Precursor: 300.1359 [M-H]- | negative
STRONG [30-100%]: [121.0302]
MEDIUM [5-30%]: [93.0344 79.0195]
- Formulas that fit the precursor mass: C16H19N3O3 (+1.8 ppm), C13H20FN3O4 (-2.0 ppm), C14H21F2N3S (+2.5 ppm), C8H23N5O5S (+3.9 ppm), C11H25F2N3S2 (-8.7 ppm); 31 CHNOPSFCl formulas within 10 ppm
- what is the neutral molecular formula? C16H19N3O3
- Write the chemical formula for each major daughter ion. 121.0302 C7H5O2-, 93.0344 C6H5O-, 79.0195 C5H3O-
- Suggested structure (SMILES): CC(C)n1cc(C(=O)N2CCOc3cc(O)ccc3C2)cn1
- Proper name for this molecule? 4-[1-(propan-2-yl)-1H-pyrazole-4-carbonyl]-2,3,4,5-tetrahydro-1,4-benzoxazepin-8-ol
- Instrument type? Bruker timsTOF Pro 2
- CE: 60 eV
- Collision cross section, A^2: 174.8
